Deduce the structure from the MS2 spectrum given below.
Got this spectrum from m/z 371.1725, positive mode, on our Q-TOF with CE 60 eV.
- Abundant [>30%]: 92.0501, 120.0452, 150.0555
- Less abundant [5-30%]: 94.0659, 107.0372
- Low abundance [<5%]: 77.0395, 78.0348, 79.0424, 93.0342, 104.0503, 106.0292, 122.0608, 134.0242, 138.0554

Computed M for [M+H]+: 371.1725 - 1.0073 = 370.1652
76 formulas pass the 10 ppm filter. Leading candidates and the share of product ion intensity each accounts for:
C16H23FN4O5 -0.1 ppm, 100%
C12H22N10O2S +1.2 ppm, 100%
C17H27N2O5P -1.4 ppm, 100%
C18H27ClN2O4 -1.9 ppm, 100%
C19H22N4O4 +3.0 ppm, 100%
Result: C19H22N4O4 (+3.0 ppm, RDBE 11). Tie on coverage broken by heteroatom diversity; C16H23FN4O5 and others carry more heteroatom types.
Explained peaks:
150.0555 C8H8NO2+, loss of C11H15N3O2
122.0608 C7H8NO+, loss of C12H15N3O3
120.0452 C7H6NO+, loss of C12H17N3O3
94.0659 C6H8N+, loss of C13H15N3O4
92.0501 C6H6N+, loss of C13H17N3O4
Spectrum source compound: COc1nc(C)ccc1C(=O)N1CC2CC1C2c1ocnc1C(=O)N(C)C, C19H22N4O4.
